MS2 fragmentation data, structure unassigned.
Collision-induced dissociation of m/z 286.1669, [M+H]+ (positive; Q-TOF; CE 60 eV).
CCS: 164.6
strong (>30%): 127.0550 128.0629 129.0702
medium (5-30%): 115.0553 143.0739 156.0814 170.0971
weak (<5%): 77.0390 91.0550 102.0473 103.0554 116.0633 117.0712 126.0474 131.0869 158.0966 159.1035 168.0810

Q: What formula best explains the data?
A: C15H19N5O
Q: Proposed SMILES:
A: Cn1nnnc1CN1CCOC2(CCc3ccccc32)C1
